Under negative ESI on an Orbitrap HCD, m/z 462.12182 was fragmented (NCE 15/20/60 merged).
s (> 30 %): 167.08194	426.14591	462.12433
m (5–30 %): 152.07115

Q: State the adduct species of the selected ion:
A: [M+Cl]-
Q: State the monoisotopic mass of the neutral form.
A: 427.1519
Q: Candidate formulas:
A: C19H22N7O3P (+0.6 ppm), C20H21F4N3O3 (+1.2 ppm), C14H26FN5O7S (-3.0 ppm); 89 CHNOPSFCl formulas within 5 ppm
Q: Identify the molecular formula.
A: C20H21F4N3O3
Q: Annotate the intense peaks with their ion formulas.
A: 426.14591 C20H20F4N3O3-, 167.08194 C8H11N2O2-, 152.07115 C8H10NO2-
Q: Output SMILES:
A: O=C(NCC1(c2cc(F)cc(C(F)(F)F)c2)CC1)Nc1cc(C2CCOCC2)on1
